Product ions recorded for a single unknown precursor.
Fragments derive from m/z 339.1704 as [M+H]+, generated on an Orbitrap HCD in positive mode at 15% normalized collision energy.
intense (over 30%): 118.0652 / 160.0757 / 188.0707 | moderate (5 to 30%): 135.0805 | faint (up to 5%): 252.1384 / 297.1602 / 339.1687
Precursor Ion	C20H23N2O3+
Formula	C20H22N2O3
Rdbe	11
Groups	amide, methoxy, benzene ring
Smiles	COc1cc(C)cc(CNC(=O)C2Cc3ccccc3N2C(C)=O)c1
Name	(2S)-1-acetyl-N-[(3-methoxy-5-methylphenyl)methyl]-2,3-dihydro-1H-indole-2-carboxamide
